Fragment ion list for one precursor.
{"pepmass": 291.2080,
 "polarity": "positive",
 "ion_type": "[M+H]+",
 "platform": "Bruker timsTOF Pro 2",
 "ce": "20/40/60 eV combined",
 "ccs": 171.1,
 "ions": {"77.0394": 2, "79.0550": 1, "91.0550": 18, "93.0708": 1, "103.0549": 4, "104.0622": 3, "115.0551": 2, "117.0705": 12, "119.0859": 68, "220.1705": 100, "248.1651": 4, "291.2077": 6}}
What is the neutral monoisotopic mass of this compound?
290.1994
Composition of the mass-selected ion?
C17H27N2O2+
Top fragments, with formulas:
248.1651 C15H22NO2+; 220.1705 C14H22NO+; 119.0859 C9H11+; 117.0705 C9H9+; 104.0622 C8H8+; 103.0549 C8H7+; 91.0550 C7H7+
Calculated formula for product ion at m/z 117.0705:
C9H9+
Mass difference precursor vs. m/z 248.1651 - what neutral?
C2H5N
Substructure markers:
91.0550 = benzyl/tropylium; 77.0394 = phenyl
Formula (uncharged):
C17H26N2O2
IHD?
6
Substructures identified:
amide, primary amine, benzene ring
Compound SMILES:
Cc1ccc(CCN(CC2CCCO2)C(=O)C(C)N)cc1
Can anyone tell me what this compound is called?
(2R)-2-amino-N-[2-(4-methylphenyl)ethyl]-N-[(oxolan-2-yl)methyl]propanamide
